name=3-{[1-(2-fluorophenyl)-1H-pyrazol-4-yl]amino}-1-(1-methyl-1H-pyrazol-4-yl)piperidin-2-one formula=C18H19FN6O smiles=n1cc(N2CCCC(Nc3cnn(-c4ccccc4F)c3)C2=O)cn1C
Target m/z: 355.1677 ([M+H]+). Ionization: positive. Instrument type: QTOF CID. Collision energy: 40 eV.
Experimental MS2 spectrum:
108.056 / 7
109.077 / 8 <C6H9N2+>
122.041 / 14
150.060 / 10
150.103 / 100
162.103 / 5
177.071 / 7
178.098 / 5 <C9H12N3O+>
188.063 / 8 <C10H7FN3+>
189.114 / 10
230.109 / 73 <C13H13FN3+>
337.158 / 10 <C18H18FN6+>
CCS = 189.6
